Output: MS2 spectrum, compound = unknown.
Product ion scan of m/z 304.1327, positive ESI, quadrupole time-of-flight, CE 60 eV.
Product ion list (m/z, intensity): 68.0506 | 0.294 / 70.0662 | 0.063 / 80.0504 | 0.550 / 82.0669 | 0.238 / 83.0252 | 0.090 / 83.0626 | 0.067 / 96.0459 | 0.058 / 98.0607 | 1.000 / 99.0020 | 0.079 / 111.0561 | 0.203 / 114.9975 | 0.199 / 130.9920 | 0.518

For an [M+H]+ ion, the uncharged species has mass 304.1327 - 1.0073 = 303.1254 Da.
10 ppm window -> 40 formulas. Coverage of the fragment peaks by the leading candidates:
C12H21N3O4S +0.5 ppm, 98%
C11H19FN5O2P -2.0 ppm, 98%
C10H18FN7OS -7.7 ppm, 83%
Tie-break: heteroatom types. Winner C12H21N3O4S (+0.5 ppm, RDBE 4); runner-up C11H19FN5O2P needs more element kinds.
Peak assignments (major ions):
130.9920 C3H3N2O2S+, loss of C9H19NO2
114.9975 C3H3N2OS+, loss of C9H19NO3
99.0020 C3H3N2S+, loss of C9H19NO4
98.0607 C5H8NO+, loss of C7H14N2O3S
83.0626 C4H7N2+, loss of C8H15NO4S
82.0669 C5H8N+, loss of C7H14N2O4S
80.0504 C5H6N+, loss of C7H16N2O4S
70.0662 C4H8N+, loss of C8H14N2O4S; pyrrolinium (proline/pyrrolidine immonium)
68.0506 C4H6N+, loss of C8H16N2O4S
Candidate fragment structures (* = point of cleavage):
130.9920 *n1nccc1S(*)(=O)=O
98.0607 *C1CC(OC)CN1*
83.0626 *Cn1nccc1*
The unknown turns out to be 1-ethyl-5-{[(2S,4S)-4-methoxy-2-(methoxymethyl)pyrrolidin-1-yl]sulfonyl}-1H-pyrazole; its formula is C12H21N3O4S and its SMILES is CCn1nccc1S(=O)(=O)N1CC(OC)CC1COC.
